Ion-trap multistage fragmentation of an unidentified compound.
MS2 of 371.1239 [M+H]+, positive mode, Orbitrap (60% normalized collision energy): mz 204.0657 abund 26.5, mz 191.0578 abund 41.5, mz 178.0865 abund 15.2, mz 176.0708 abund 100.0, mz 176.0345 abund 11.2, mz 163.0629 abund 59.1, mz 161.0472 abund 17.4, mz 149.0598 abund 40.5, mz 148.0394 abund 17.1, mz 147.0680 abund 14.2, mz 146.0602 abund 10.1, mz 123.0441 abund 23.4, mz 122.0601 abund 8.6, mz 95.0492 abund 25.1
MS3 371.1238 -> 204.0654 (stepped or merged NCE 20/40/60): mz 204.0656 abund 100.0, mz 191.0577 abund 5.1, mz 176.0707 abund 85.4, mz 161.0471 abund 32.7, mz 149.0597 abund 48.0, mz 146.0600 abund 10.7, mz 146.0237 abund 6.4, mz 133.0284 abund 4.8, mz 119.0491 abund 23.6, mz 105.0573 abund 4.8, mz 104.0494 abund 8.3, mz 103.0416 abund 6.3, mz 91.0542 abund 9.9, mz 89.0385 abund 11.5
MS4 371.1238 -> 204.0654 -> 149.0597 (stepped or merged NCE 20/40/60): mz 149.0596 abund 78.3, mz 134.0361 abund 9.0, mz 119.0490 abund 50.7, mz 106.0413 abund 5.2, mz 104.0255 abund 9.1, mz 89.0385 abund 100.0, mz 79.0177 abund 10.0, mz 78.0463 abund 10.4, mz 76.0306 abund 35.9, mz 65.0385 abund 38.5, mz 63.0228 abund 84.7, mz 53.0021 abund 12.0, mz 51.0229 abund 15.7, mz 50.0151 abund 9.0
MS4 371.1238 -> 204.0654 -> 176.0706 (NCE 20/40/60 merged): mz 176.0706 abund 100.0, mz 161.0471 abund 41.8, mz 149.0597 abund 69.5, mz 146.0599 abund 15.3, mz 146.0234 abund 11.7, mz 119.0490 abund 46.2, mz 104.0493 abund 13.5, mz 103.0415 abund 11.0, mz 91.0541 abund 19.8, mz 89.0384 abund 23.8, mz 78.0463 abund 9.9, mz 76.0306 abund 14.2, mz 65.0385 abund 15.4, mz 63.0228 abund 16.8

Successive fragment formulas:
C19H19N2O6+ -(C8H9NO3)-> C11H10NO3+ -(C2HNO)-> C9H9O2+
C19H19N2O6+ -(C8H9NO3)-> C11H10NO3+ -(CO)-> C10H10NO2+
1. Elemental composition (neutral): C19H18N2O6
2. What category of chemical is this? Organic acids and derivatives > Carboxylic acids and derivatives
3. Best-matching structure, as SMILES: COc1ccc(OC)c2[nH]c(C(=O)NC(C(=O)O)c3ccc(O)cc3)cc12
